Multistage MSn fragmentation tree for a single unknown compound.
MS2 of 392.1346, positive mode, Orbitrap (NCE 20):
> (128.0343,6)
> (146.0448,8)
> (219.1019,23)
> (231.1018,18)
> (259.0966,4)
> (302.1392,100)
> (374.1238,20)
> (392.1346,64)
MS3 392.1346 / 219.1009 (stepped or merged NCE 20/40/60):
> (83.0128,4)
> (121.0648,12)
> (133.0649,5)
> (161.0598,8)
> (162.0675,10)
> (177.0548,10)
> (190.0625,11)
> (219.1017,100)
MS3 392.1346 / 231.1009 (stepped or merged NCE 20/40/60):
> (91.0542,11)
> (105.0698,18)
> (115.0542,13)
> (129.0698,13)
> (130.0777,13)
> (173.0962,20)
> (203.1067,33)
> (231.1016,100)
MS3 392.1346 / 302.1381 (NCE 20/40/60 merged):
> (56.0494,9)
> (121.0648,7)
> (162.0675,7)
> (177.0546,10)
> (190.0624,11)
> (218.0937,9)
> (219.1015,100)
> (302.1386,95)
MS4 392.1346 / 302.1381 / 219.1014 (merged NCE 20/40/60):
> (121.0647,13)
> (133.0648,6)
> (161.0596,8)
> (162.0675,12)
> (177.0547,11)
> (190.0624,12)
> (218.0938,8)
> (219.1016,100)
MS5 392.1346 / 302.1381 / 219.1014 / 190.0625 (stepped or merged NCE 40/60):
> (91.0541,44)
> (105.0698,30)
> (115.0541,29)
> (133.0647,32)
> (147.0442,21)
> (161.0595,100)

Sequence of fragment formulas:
C19H22NO8+, minus C6H7NO5 gives C13H15O3+
C19H22NO8+, minus C5H7NO5 gives C14H15O3+
C19H22NO8+, minus C2H2O4 gives C17H20NO4+, minus C4H5NO gives C13H15O3+, minus C2H5 gives C11H10O3+
adduct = [M+H]+
formula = C19H21NO8
smiles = CCCc1cc(=O)oc2c(C)c(OCC(=O)NC(CC(=O)O)C(=O)O)ccc12
name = EiM07-16913
